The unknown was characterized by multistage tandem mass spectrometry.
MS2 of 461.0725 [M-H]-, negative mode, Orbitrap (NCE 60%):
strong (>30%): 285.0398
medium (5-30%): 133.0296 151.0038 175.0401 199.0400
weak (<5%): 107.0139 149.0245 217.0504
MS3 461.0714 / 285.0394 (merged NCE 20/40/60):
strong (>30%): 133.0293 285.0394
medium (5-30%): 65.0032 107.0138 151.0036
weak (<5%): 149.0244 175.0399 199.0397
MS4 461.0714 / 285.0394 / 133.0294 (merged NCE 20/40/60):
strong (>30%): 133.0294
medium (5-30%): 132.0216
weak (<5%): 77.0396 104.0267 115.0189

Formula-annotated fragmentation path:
C21H17O12-, minus C6H8O6 gives C15H9O6-, minus C7H4O4 gives C8H5O2-
{"formula": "C21H18O12", "class": "Flavonoid glycosides", "smiles": "c1(O)cc(O)c2c(=O)cc(-c3ccc(O)c(OC4OC(C(=O)O)C(O)C(O)C4O)c3)oc2c1", "name": "Luteolin 3'-o-glucuronide", "main_family": "Lamiaceae"}
